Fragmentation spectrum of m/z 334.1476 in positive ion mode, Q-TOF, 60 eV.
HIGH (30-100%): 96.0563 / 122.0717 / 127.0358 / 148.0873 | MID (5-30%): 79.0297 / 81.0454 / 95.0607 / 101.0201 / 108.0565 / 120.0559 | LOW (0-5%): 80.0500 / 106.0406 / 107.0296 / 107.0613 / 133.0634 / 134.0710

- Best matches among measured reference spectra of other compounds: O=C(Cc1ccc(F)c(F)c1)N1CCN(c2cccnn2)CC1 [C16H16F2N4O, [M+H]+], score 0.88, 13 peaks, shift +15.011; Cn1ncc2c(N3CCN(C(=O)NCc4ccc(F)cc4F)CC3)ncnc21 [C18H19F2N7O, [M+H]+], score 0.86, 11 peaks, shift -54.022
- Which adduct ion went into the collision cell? [M+H]+
- Suggest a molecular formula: C16H17F2N5O
- Enter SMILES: O=C(NCc1ccc(F)c(F)c1)N1CCN(c2cccnn2)CC1
